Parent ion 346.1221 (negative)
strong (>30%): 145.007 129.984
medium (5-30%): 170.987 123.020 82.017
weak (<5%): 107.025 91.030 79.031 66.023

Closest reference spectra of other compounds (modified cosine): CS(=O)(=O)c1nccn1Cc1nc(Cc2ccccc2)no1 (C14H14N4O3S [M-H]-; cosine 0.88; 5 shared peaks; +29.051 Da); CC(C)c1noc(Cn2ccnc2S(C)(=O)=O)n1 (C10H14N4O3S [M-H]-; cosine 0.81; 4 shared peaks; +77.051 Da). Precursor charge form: [M-H]-. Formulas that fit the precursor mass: C17H21N3O3S (-2.8 ppm), C14H22ClF4NO2 (+5.3 ppm), C18H19F2N3S (+7.5 ppm), C11H27FN3O2PS2 (+7.9 ppm); 73 CHNOPSFCl formulas within 10 ppm. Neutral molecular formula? C17H21N3O3S. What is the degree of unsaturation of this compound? 9. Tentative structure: CC(NC(=O)CS(=O)(=O)c1ncc[nH]1)c1ccc2c(c1)CCCC2. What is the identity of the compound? 2-(1H-imidazole-2-sulfonyl)-N-[1-(5,6,7,8-tetrahydronaphthalen-2-yl)ethyl]acetamide. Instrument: Bruker timsTOF Pro 2. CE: 40 eV. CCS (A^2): 183.2.
